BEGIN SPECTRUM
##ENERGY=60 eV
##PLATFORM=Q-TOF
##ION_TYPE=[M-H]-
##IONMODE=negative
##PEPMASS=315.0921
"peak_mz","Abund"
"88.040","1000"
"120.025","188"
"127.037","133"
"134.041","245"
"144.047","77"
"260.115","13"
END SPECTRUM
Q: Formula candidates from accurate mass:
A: C14H18ClFN2O3 (+1.2 ppm), C12H22F2O3S2 (+4.9 ppm), C9H21ClN4O4S (+6.9 ppm), C13H15F3N4S (+7.7 ppm), C17H14F2N2O2 (-9.4 ppm); 59 CHNOPSFCl formulas within 10 ppm
Q: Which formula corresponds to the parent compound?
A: C14H18ClFN2O3
Q: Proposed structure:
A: CN(CC(=O)O)C1CN(Cc2ccc(F)cc2Cl)CC1O
